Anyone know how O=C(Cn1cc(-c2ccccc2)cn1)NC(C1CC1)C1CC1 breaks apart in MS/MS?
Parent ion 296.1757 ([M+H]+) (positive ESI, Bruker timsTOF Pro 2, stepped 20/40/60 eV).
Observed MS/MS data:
strong (>30%): 95.0860 [C7H11+] 296.1765 [C18H22N3O+] 67.0542 [C5H7+]
medium (5-30%): 157.0767 [C10H9N2+] 93.0704 [C7H9+] 77.0382 [C6H5+] 91.0543 [C7H7+] 202.0985 [C11H12N3O+] 103.0547 130.0655
weak (<5%): 65.0387 [C5H5+] 79.0541 [C6H7+]
